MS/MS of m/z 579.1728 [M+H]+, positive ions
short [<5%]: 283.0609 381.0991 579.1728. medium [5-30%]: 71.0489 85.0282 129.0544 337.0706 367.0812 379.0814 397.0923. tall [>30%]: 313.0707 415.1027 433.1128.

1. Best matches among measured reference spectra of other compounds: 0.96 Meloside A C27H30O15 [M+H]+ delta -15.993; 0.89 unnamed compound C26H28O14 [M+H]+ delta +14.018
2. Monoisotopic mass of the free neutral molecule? 578.1636
3. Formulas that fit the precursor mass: C18H37Cl2FN2O13 (-0.3 ppm), C30H29ClFN4O3P (+0.9 ppm), C27H30O14 (+3.4 ppm), C21H35FO15S (-4.4 ppm); 392 CHNOPSFCl formulas within 5 ppm
4. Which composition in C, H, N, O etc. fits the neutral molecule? C27H30O14
5. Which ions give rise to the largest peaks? 433.1128 C21H21O10+; 415.1027 C21H19O9+; 313.0707 C17H13O6+
6. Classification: Phenylpropanoids and polyketides > Flavonoids > Flavonoid glycosides
7. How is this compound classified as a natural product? Shikimates and Phenylpropanoids; Flavonoids; Flavones
8. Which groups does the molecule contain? phenol; alcohol; glycoside; benzene ring
9. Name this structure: isovitexin 2''-O-rhamnoside
10. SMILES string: O(C1OC(C)C(O)C(O)C1O)C1C(c2c(O)cc3oc(-c4ccc(O)cc4)cc(=O)c3c2O)OC(CO)C(O)C1O
11. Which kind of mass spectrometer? Orbitrap ID-X
12. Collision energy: NCE 20
